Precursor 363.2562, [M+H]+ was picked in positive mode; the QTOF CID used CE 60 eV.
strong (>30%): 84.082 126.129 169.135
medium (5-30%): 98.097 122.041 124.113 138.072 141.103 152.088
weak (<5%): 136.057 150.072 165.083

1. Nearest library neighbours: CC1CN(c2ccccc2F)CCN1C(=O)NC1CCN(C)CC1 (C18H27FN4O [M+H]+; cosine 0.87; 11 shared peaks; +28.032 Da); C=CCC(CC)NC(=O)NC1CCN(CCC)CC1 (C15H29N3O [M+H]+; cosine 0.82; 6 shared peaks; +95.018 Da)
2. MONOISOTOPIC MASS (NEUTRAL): 362.2482
3. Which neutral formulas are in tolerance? C22H35ClN2 (+0.1 ppm), C20H31FN4O (+2.0 ppm), C15H34N6O2S (+7.0 ppm), C19H39ClN2S (-9.2 ppm); 20 CHNOPSFCl formulas within 10 ppm
4. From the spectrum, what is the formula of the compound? C20H31FN4O
5. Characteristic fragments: 84.082 = tetrahydropyridinium (piperidine type)
6. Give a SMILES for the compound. CCCN1CCC(NC(=O)N2CCN(c3ccccc3F)CC2C)CC1
